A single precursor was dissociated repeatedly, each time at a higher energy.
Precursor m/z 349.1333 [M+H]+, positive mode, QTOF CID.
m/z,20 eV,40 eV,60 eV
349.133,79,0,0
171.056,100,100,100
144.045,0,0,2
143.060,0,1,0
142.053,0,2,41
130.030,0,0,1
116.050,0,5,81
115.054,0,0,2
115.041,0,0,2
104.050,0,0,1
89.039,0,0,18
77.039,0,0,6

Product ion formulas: 171.056 C10H7N2O+. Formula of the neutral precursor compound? C16H20N4O3S. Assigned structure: CCS(=O)(=O)N1CCN(C(=O)c2ccn(-c3ccccc3)n2)CC1.
